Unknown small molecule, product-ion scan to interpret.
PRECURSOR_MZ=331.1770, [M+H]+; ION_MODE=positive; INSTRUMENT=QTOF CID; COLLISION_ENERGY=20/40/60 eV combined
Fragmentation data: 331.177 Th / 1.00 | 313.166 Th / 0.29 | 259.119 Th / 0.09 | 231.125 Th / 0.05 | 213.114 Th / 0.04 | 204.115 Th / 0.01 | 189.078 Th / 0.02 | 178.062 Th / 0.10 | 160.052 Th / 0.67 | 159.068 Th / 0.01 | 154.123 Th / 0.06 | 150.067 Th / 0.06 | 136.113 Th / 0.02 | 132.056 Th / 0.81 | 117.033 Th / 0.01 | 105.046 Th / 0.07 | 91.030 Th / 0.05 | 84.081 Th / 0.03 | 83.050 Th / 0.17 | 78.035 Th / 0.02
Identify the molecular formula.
C17H22N4O3
Assigned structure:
Cn1cnc2c(C(=O)N3CC(C)(C)OC4(CCOC4)C3)ccnc21
